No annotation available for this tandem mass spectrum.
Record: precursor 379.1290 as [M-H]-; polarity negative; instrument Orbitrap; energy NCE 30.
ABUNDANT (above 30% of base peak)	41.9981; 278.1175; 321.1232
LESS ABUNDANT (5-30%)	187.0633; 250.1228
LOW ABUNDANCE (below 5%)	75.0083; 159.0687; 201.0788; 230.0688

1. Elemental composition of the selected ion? C21H19N2O5-
2. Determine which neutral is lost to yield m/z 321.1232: C2H2O2
3. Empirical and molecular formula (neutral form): C21H20N2O5
4. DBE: 13
5. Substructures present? carboxylic acid, amide, ketone, benzene ring, indole
6. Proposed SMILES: O(CC(=O)O)c1cccc2c1c(C(=O)C(N)=O)c(CC)n2Cc1ccccc1
7. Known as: Varespladib
